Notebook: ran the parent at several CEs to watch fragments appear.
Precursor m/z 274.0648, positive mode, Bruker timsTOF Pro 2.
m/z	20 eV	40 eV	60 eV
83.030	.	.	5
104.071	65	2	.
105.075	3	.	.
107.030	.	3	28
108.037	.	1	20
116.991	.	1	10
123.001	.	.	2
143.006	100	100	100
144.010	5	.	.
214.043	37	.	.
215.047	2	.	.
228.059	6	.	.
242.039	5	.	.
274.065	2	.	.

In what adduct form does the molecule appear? [M+H]+. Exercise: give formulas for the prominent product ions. 214.043 C10H10ClFNO+; 143.006 C7H5ClF+; 108.037 C7H5F+; 107.030 C7H4F+; 104.071 C4H10NO2+. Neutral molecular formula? C12H13ClFNO3. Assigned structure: COC(=O)C(C)NC(=O)Cc1ccc(F)cc1Cl. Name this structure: methyl (2S)-2-[2-(2-chloro-4-fluorophenyl)acetamido]propanoate.
